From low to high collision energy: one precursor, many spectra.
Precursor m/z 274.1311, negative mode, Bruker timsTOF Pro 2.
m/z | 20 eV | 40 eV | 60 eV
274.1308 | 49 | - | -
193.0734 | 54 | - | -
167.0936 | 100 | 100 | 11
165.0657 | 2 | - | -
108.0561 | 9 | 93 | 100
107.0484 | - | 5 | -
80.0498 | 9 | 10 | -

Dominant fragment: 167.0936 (C7H11N4O-) at low energy, 108.0561 (C5H6N3-) at high energy.
- What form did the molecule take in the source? [M-H]-
- Composition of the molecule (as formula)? C13H17N5O2
- Structure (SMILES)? Cc1[nH]ccc1C(=O)NCC1CCC(c2ncn[nH]2)O1
